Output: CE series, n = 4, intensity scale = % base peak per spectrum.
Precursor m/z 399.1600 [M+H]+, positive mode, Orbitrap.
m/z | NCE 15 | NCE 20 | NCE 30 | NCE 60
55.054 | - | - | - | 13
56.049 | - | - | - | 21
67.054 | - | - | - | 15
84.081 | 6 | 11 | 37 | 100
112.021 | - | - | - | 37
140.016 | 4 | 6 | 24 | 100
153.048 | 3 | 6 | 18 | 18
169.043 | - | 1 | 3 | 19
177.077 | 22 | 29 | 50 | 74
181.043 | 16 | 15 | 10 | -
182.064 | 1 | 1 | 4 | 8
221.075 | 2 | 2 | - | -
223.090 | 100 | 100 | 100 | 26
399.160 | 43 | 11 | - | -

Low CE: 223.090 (C11H15N2OS+) most intense. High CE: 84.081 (C5H10N+) most intense.
Q: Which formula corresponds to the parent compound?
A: C19H22N6O2S
Q: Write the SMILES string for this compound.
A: C(=O)(Cc1cnc(C)s1)N1CCC(Oc2ncc(-c3cnn(C)c3)cn2)CC1
Q: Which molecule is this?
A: 2-(2-methyl-1,3-thiazol-5-yl)-1-(4-{[5-(1-methyl-1H-pyrazol-4-yl)pyrimidin-2-yl]oxy}piperidin-1-yl)ethan-1-one
